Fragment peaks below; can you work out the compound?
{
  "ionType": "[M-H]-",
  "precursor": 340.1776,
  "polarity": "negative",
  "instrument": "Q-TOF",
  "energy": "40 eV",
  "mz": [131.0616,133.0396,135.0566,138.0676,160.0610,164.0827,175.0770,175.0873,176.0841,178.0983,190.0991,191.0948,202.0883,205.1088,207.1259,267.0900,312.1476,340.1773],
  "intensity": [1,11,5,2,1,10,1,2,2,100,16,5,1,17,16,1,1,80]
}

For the [M-H]- case the neutral comes to 340.1776 + 1.0073 = 341.1849 Da.
29 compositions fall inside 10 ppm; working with C18H23N5O2 (-0.9 ppm; RDBE 10).
My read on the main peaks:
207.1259 C10H15N4O-, loss of C8H7NO
205.1088 C10H13N4O-, loss of C8H9NO
191.0948 C9H11N4O-, loss of C9H11NO
190.0991 C10H12N3O-, loss of C8H10N2O
178.0983 C9H12N3O-, loss of C9H10N2O
164.0827 C8H10N3O-, loss of C10H12N2O
133.0396 C7H5N2O-, loss of C11H17N3O
Pretty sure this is 2-(dimethylamino)-6-[1-(3-ethylpyridine-4-carbonyl)pyrrolidin-3-yl]pyrimidin-4-ol, C18H23N5O2, SMILES C1(c2cc(O)nc(N(C)C)n2)CCN(C(=O)c2ccncc2CC)C1.
Remember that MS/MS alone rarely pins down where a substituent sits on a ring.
